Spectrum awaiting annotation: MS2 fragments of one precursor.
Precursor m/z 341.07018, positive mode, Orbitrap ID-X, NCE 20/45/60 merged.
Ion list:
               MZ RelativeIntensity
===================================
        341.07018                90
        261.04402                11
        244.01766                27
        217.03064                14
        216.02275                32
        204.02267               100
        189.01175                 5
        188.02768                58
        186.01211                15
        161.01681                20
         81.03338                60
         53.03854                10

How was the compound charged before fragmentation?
[M+H]+
Precursor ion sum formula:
C16H13N4O3S+
What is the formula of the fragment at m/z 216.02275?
C10H6N3OS+
Predicted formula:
C16H12N4O3S
What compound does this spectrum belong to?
N-(2-furylmethyl)-2-(4-oxopyrido[3',2':4,5]thieno[3,2-d]pyrimidin-3(4H)-yl)acetamide
Assigned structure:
O=C(Cn1cnc2c(sc3ncccc32)c1=O)NCc1ccco1
